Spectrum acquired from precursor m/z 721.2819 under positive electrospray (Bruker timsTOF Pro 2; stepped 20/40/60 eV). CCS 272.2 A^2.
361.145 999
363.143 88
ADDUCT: [2M+H]+
FORMULA: C16H20N6O2S
